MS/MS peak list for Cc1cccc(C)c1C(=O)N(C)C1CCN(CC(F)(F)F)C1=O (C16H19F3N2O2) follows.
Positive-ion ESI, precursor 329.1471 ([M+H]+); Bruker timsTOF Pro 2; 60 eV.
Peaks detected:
mz 77.039, int 28.1
mz 79.054, int 29.2
mz 103.055, int 21.8
mz 105.070, int 100.0
mz 133.065, int 14.1
Collision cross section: 168.8
